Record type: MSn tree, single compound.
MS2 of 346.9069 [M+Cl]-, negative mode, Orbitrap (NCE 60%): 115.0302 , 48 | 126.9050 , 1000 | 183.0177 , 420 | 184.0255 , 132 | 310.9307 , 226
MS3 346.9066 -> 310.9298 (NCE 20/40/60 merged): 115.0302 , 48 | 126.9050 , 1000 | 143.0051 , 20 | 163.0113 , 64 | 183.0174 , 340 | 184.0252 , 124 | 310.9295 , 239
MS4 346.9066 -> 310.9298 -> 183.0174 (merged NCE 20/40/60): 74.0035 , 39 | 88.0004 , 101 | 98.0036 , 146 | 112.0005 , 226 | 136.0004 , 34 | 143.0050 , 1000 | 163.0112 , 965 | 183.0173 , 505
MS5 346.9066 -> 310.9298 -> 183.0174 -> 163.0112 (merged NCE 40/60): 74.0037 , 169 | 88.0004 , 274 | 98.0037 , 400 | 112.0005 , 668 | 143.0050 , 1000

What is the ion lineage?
C8H4ClF3IN2- -(ClH)-> C8H3F3IN2- -(HI)-> C8H2F3N2- -(FH)-> C8HF2N2-
{"formula": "C8H4F3IN2", "smiles": "FC(F)(F)c1ccc2c(I)[nH]nc2c1", "name": "3-Iodo-6-(trifluoromethyl)-1H-indazole"}
